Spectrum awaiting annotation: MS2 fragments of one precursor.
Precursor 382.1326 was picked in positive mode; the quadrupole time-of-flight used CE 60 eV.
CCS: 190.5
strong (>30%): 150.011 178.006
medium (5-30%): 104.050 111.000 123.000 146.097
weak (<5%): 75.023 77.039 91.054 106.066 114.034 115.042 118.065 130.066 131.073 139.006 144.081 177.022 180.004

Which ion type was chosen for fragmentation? [M+H]+. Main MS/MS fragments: 178.006 C9H5ClNO+, 150.011 C8H5ClN+, 146.097 C10H12N+, 144.081 C10H10N+, 111.000 C6H4Cl+, 106.066 C7H8N+, 104.050 C7H6N+, 77.039 C6H5+. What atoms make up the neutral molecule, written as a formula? C21H20ClN3O2. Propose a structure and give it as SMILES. Cc1onc(-c2ccccc2Cl)c1C(=O)NC1CCN(c2ccccc2)C1. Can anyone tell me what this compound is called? 3-(2-chlorophenyl)-5-methyl-N-(1-phenylpyrrolidin-3-yl)-1,2-oxazole-4-carboxamide.
